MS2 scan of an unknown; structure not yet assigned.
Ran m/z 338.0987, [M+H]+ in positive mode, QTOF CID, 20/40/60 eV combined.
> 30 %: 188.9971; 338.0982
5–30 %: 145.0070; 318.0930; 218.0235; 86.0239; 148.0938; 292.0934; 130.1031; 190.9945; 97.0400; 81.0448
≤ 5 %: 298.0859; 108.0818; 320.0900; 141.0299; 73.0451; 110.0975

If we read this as [M+H]+, the neutral should be 338.0987 - 1.0073 = 337.0914 Da.
The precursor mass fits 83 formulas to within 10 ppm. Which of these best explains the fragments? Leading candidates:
C12H17F2N3O4S +1.9 ppm, 97%
C7H12F5N7O3 -2.2 ppm, 90%
C11H19ClF3NO5 +3.1 ppm, 85%
C10H19F3NO6P +3.6 ppm, 92%
Chosen: C12H17F2N3O4S. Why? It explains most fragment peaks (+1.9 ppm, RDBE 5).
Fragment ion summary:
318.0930 C12H17FN3O4S+, loss of hydrogen fluoride (FH)
292.0934 C11H16F2N3O2S+, loss of formic acid (or H2O + CO) (CH2O2)
218.0235 C6H8N3O4S+, loss of C6H10F2
188.9971 C5H5N2O4S+, loss of C7H13F2N
148.0938 C7H12F2N+, loss of C5H6N2O4S
145.0070 C4H5N2O2S+, loss of C8H13F2NO2
130.1031 C7H13FN+, loss of C5H5FN2O4S
97.0400 C4H5N2O+, loss of C8H13F2NO3S
81.0448 C4H5N2+, loss of C8H13F2NO4S
Final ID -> C1(C)CN(S(=O)(=O)c2cnn(CC(=O)O)c2)CC(C)C1(F)F | C12H17F2N3O4S
Exact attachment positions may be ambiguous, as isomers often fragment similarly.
